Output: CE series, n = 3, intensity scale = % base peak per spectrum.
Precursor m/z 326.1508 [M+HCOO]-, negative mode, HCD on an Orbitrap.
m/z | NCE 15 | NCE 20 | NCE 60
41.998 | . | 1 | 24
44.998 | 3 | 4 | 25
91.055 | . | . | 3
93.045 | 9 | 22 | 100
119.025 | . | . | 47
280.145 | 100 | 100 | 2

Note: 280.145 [C17H18N3O-] is the top peak at low CE, replaced by 93.045 [C5H5N2-] once the energy is high.
List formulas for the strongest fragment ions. 280.145 C17H18N3O-; 119.025 C6H3N2O-; 93.045 C5H5N2-; 41.998 CNO-. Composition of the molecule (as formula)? C17H19N3O. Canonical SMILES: O=C(Nc1ccncc1)N1CCC(Cc2ccccc2)C1.
